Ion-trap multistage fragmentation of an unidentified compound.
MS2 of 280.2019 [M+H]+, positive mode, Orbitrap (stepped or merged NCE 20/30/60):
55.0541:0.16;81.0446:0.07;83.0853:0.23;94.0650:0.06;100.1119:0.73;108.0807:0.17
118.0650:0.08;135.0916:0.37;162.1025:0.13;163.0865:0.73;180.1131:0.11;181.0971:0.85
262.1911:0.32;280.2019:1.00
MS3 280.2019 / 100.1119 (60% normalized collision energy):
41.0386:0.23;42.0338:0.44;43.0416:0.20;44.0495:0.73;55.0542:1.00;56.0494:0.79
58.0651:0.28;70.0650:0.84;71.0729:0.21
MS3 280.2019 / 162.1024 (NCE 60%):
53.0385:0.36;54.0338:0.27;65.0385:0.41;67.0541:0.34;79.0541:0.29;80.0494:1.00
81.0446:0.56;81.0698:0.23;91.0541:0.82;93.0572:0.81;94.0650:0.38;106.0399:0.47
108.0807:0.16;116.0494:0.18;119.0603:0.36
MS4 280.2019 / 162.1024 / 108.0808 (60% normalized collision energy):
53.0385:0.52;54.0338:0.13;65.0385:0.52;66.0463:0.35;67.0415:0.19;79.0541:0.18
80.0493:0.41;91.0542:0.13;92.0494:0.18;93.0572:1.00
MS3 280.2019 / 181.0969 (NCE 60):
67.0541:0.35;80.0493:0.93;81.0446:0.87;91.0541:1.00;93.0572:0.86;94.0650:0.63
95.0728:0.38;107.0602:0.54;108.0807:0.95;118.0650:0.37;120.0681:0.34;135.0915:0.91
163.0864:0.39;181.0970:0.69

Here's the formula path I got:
C15H26N3O2+, minus C9H12N2O2 gives C6H14N+
C15H26N3O2+, minus C6H14O2 gives C9H12N3+, minus C2H2N2 gives C7H10N+
Formula	C15H25N3O2
Smiles	CCC(C)C(CO)NC(=O)c1n[nH]c2c1CCCCC2
